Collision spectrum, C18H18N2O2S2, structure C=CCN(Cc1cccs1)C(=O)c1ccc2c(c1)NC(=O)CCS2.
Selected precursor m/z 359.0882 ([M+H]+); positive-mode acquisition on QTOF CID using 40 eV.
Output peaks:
mz,intensity,formula
97.0107,100,C5H5S+
99.0063,6,
178.0325,4,C9H8NOS+
206.0277,47,C10H8NO2S+
208.0239,3,
CCS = 186.2
